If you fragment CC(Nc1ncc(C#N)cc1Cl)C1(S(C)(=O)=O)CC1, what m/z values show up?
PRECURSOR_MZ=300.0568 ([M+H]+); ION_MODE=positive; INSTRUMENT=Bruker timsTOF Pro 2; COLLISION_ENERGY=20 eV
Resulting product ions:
DOMINANT (> 30 %) at m/z 81.0016 / 85.0658 / 147.0483 / 154.0175 / 300.0578.
INTERMEDIATE (5–30 %) at m/z 67.0554.
MINOR (≤ 5 %) at m/z 83.0500 / 84.0578.
